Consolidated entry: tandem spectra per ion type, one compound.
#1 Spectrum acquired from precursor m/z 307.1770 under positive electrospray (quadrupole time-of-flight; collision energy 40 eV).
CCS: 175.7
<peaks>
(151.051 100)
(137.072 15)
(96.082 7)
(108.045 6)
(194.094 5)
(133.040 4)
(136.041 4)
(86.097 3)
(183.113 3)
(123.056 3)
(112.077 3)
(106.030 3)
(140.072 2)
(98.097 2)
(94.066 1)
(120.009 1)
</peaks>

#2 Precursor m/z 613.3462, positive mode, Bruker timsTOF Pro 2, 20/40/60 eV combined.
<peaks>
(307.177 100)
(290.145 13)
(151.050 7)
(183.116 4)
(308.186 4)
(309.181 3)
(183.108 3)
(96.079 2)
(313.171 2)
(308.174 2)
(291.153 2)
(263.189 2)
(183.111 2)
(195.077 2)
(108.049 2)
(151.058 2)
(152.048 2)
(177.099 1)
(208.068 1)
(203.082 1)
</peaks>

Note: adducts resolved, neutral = 306.1697 from 307.1770 as [M+H]+, 306.1695 from 613.3462 as [2M+H]+.
1. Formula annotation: C15H22N4O3
2. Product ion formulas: from the [M+H]+ precursor, 194.094 C9H12N3O2+; 151.051 C7H7N2O2+; 137.072 C7H9N2O+; 108.045 C6H6NO+; 96.082 C6H10N+
3. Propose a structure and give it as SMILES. CN1CCC2OCCN(C(=O)c3cc(C(N)=O)cn3C)C2C1
